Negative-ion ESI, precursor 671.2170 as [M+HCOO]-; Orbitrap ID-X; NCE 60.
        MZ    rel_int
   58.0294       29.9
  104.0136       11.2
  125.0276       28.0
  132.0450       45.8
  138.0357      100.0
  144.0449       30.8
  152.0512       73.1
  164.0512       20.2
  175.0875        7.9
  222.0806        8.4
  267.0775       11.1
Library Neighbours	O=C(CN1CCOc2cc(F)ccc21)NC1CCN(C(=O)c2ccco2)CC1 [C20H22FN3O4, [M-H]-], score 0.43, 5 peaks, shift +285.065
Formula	C31H32F2N4O8
Fragments	267.0775 C15H11N2O3-; 222.0806 C11H11FN2O2-; 164.0512 C9H7FNO-; 152.0512 C8H7FNO-; 138.0357 C7H5FNO-; 132.0450 C8H6NO-; 104.0136 C6H2NO-; 58.0294 C2H4NO-
Smiles	CC(=O)NCC1CN(c2ccc(OCC3(O)CCN(c4cc5c(cc4F)c(=O)c(C(=O)O)cn5C4CC4)CC3)c(F)c2)C(=O)O1
